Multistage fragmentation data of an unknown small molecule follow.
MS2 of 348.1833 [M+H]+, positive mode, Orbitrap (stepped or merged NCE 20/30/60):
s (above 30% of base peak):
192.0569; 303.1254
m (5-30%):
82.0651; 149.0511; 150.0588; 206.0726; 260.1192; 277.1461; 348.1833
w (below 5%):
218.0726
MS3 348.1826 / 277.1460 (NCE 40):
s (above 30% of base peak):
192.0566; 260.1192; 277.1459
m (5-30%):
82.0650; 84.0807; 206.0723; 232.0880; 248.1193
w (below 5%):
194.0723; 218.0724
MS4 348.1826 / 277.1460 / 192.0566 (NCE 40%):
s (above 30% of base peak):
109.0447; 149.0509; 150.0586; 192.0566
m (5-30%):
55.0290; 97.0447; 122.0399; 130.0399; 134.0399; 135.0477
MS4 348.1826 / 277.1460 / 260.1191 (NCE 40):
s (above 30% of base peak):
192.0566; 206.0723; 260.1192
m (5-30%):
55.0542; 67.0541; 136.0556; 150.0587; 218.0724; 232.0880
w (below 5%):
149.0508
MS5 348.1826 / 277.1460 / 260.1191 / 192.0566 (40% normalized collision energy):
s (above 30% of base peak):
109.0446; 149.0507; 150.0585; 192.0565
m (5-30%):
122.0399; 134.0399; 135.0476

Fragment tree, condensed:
C17H23FN5O2+, minus C3H5NO gives C14H18FN4O+, minus C5H11N gives C9H7FN3O+
C17H23FN5O2+, minus C3H5NO gives C14H18FN4O+, minus H3N gives C14H15FN3O+, minus C5H8 gives C9H7FN3O+
1. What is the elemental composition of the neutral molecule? C17H22FN5O2
2. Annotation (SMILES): N1(C(=O)NCC)CCC(Cc2n[nH]c(=O)n2-c2ccccc2F)CC1
